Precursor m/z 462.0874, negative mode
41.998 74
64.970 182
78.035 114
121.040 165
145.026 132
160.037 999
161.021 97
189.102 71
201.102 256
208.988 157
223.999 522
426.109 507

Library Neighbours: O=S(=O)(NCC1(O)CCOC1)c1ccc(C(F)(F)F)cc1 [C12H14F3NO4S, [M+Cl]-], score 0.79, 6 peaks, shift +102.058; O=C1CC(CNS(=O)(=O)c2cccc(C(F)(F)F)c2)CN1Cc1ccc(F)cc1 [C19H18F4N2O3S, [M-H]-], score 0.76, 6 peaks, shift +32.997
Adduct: [M+Cl]-
Neutral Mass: 427.1177
Candidate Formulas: C19H20F3N3O3S (+0.6 ppm), C16H25Cl2F2N5S (+1.0 ppm), C12H20F3N9OS2 (-1.0 ppm), C23H23FNO2PS (+2.1 ppm), C14H21ClF3N7OS (+2.6 ppm); 111 CHNOPSFCl formulas within 5 ppm
Formula: C19H20F3N3O3S
Fragments: 426.109 C19H19F3N3O3S-, 201.102 C12H13N2O-, 121.040 C6H5N2O-, 78.035 C5H4N-, 64.970 HO2S-
Rdbe: 10
Smiles: N1(C(=O)c2ccncc2)CCC(CNS(=O)(=O)c2ccc(C(F)(F)F)cc2)CC1
Instrument: Orbitrap ID-X, MSn scans merged into one pseudo-MS2
Collision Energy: NCE 15/20/40/60 merged
